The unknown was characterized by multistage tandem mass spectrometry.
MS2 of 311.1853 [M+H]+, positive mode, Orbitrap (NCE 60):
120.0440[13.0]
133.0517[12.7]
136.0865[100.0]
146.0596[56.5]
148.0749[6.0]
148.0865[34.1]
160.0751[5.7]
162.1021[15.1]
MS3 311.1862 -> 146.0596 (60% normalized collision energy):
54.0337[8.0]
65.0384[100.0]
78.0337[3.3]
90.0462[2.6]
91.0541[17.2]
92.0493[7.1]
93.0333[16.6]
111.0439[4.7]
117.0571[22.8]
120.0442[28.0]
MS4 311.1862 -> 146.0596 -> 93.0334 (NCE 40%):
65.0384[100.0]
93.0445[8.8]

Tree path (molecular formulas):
C18H23N4O+ -(C9H15N3)-> C9H8NO+ -(C3H3N)-> C6H5O+
{"formula": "C18H22N4O", "smiles": "COc1ccccc1N1CCN(c2ccnc(C3CC3)n2)CC1"}
